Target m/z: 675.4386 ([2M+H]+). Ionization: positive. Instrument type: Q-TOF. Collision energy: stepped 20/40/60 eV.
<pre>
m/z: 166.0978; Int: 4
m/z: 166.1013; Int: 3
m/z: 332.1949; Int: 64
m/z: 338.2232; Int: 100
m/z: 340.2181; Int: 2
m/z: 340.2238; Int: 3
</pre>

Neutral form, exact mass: 337.2154
What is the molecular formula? C21H27N3O
Total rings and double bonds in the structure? 10
Identify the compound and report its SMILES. O=C(NC1(Cc2ccccc2)CCCCC1)C1CCn2ccnc2C1
